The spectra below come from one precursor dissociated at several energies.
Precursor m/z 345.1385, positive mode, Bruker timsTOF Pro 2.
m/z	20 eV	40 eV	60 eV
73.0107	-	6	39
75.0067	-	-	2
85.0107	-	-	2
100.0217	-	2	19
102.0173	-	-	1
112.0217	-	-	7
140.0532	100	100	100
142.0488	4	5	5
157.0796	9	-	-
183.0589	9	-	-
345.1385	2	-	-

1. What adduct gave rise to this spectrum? [M+H]+
2. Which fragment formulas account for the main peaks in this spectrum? 140.0532 C7H10NS+, 100.0217 C4H6NS+
3. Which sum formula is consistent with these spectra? C17H20N4O2S
4. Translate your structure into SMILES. Cc1cnc(C(C)(C)NC(=O)NCCOc2ccc(C#N)cc2)s1
